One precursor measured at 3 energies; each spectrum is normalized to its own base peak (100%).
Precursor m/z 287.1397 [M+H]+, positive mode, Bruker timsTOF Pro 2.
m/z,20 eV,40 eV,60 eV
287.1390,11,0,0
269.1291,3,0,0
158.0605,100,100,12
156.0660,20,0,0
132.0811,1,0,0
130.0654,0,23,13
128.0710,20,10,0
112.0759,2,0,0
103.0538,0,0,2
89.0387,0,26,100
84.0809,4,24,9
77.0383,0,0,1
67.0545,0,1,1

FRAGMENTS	158.0605 C10H8NO+; 156.0660 C7H10NO3+; 130.0654 C9H8N+; 128.0710 C6H10NO2+; 84.0809 C5H10N+
FORMULA	C16H18N2O3
SMILES	Cn1c(C(=O)N2CCCC(C(=O)O)C2)cc2ccccc21
